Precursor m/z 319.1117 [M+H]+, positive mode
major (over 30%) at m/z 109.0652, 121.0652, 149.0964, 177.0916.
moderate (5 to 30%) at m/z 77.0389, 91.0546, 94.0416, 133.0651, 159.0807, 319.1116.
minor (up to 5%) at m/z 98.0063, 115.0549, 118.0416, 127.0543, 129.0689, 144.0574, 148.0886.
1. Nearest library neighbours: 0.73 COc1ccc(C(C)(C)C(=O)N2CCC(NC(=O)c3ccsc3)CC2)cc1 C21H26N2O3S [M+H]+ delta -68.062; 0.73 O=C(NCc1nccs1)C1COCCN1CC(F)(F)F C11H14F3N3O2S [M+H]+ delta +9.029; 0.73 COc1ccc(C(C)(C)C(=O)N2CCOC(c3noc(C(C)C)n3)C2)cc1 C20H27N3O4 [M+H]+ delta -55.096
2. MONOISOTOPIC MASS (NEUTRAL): 318.1038
3. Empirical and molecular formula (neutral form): C16H18N2O3S
4. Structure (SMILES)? COc1ccc(C2(C(=O)NCc3nccs3)CC(O)C2)cc1
5. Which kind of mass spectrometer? Bruker timsTOF Pro 2
6. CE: stepped 20/40/60 eV
7. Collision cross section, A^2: 179.5
